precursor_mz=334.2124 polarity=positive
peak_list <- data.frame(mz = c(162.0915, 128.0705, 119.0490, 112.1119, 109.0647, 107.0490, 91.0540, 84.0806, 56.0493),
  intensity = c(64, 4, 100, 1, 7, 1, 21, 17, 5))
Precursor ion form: [M+H]+. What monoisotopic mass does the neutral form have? 333.2052. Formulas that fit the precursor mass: C16H29F2N3S (+0.3 ppm), C18H27N3O3 (-0.4 ppm), C11H24FN9O2 (+4.3 ppm); 9 CHNOPSFCl formulas within 5 ppm. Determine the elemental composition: C18H27N3O3. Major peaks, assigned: 162.0915 C10H12NO+; 119.0490 C8H7O+; 91.0540 C7H7+; 84.0806 C5H10N+; 56.0493 C3H6N+. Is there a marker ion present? 84.0806 = tetrahydropyridinium (piperidine type). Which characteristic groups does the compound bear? amide, secondary amine, carbamate, benzene ring, piperidine. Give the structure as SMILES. CCOC(=O)N1CCC(NCCNC(=O)c2ccccc2C)CC1. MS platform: Orbitrap ID-X. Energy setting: NCE 60%.
